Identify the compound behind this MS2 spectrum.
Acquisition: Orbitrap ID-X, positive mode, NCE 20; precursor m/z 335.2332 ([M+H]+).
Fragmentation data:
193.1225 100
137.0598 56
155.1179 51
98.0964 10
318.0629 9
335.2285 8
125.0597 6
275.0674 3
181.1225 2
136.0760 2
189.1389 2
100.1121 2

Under [M+H]+, neutral M equals 335.2332 - 1.0073 = 334.2259 Da.
We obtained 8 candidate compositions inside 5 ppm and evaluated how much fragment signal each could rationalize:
C19H30N2O3 +0.8 ppm, 95%
C12H30N8OS -1.2 ppm, 67%
C14H31ClN6O +3.4 ppm, 67%
Looks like C19H30N2O3 is the answer: fragments fit, +0.8 ppm, RDBE 6.
Product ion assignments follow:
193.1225 C12H17O2+, loss of C7H14N2O
155.1179 C8H15N2O+, loss of C11H16O2
137.0598 C8H9O2+, loss of C11H22N2O
125.0597 C7H9O2+, loss of C12H22N2O
98.0964 C6H12N+, loss of C13H19NO3
Matched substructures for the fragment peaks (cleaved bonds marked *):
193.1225 *Cc1ccc(OCCCC)c(OC)c1
155.1179 *CNC(=O)NC1CCCCC1
125.0597 *Oc1ccc(*)cc1OC
98.0964 *NC1CCCCC1
Pretty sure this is C(=O)(NCc1ccc(OCCCC)c(OC)c1)NC1CCCCC1 - formula checks out as C19H30N2O3.
